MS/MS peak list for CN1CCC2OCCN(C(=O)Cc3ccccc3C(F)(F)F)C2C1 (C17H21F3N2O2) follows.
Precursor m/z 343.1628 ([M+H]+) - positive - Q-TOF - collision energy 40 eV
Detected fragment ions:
above 30% of base peak: 96.082 [C6H10N+] / 157.134 [C8H17N2O+] / 159.042 [C8H6F3+] / 162.072 / 210.073. 5-30%: 114.092 [C6H12NO+] / 230.079 [C11H11F3NO+] / 343.164 [C17H22F3N2O2+].
Collision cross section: 176.7
